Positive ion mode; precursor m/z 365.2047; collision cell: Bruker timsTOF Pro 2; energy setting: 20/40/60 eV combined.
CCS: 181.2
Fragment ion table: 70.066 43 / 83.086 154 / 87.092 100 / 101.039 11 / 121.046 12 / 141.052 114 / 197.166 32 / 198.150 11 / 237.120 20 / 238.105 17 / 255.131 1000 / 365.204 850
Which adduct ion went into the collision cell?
[M+H]+
Formula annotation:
C20H26F2N2O2
Translate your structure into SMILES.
O=C(CCc1cccc(F)c1F)NC1CCN(C(=O)C2CCCCC2)C1
Title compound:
N-(1-cyclohexanecarbonylpyrrolidin-3-yl)-3-(2,3-difluorophenyl)propanamide
